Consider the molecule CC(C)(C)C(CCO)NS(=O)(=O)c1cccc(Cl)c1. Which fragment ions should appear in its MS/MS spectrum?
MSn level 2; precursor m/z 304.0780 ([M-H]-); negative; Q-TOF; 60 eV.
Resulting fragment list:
111.0011	1.00;
174.9630	0.58;
126.9965	0.20;
189.9732	0.16;
63.9623	0.13;
126.0140	0.07;
64.9700	0.07;
77.9652	0.03
Collision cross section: 166.3
